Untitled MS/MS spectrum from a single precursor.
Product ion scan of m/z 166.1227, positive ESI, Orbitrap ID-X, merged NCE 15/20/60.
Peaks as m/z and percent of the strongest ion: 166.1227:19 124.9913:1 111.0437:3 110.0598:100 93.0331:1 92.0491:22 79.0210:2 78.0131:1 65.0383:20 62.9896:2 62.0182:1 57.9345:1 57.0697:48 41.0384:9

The [M+H]+ assignment implies a neutral mass of 166.1227 - 1.0073 = 165.1154 Da.
Of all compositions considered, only C10H15NO agrees within 5 ppm (error +0.4 ppm, RDBE 4).
Proposed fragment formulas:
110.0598 C6H8NO+, loss of butene (C4H8)
92.0491 C6H6N+, loss of C4H10O
65.0383 C5H5+, loss of C5H11NO
57.0697 C4H9+, loss of C6H7NO; butyl cation
41.0384 C3H5+, loss of C7H11NO
Top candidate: 2-(2-methylpropoxy)aniline, C10H15NO, SMILES CC(C)COc1ccccc1N
What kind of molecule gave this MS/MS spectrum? Benzenoids > Phenol ethers
